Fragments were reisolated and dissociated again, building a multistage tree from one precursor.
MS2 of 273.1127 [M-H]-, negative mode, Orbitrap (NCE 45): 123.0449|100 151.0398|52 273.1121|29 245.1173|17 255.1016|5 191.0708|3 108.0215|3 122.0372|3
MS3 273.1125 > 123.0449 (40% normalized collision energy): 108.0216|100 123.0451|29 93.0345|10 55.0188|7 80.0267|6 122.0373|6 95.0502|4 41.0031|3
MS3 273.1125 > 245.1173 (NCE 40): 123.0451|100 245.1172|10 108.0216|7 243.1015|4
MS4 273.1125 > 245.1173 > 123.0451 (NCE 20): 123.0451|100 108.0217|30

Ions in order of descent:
C16H17O4- -(C9H10O2)-> C7H7O2-
C16H17O4- -(CO)-> C15H17O3- -(C8H10O)-> C7H7O2-
So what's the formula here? C16H18O4. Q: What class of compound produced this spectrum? Organooxygen compounds / Carbonyl compounds. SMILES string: CC1=C(O)C(=O)C23CC(=O)CCC2C=CC(C)C3C1=O.
